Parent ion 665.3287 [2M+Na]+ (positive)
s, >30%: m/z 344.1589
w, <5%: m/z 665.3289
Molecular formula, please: C16H23N3O4
Rings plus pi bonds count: 7
Which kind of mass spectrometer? Bruker timsTOF Pro 2
Which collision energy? 20 eV
Collision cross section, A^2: 247.4
